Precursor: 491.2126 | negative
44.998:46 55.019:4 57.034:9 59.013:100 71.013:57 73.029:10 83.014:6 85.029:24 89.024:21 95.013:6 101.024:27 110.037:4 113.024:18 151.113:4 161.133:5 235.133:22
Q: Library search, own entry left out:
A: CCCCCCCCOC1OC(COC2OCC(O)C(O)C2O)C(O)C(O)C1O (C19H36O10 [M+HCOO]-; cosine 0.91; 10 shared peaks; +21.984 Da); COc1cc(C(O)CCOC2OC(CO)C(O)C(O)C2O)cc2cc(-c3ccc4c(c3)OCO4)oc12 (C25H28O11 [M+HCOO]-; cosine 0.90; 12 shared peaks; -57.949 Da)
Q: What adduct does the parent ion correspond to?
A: [M+HCOO]-
Q: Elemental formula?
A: C21H34O10
Q: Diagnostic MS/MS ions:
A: 113.024 = hexuronic-acid or hexose ring fragment, 59.013 = acetate or sugar cross-ring ion
Q: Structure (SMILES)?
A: CC(=O)C1CC(C(C)(C)OC2OC(CO)C(O)C(O)C2O)CCC2(CO)OC(=O)CC12
Q: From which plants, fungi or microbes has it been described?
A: Atractylodes lancea, Atractylodes japonica
Q: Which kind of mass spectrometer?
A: Orbitrap ID-X
Q: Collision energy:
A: NCE 60%
